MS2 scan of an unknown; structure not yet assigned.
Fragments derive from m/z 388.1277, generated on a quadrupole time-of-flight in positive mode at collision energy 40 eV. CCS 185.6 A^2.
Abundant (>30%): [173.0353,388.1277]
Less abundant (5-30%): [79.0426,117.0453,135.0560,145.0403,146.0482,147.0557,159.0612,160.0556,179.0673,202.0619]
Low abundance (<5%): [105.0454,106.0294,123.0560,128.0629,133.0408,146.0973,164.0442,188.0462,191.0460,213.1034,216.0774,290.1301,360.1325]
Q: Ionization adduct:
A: [M+H]+
Q: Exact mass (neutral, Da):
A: 387.1195
Q: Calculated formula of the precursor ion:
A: C20H17F3N3O2+
Q: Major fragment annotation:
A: 202.0619 C10H8N3O2+; 173.0353 C9H5N2O2+; 147.0557 C8H7N2O+
Q: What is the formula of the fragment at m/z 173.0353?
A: C9H5N2O2+
Q: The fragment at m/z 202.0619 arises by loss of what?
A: C10H9F3
Q: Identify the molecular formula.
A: C20H16F3N3O2
Q: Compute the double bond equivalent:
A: 13
Q: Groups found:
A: amide; benzene ring; pyridine; pyrrolidine; trifluoromethyl
Q: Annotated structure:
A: O=C(c1coc(-c2cccnc2)n1)N1CCCC1(c1ccccc1)C(F)(F)F
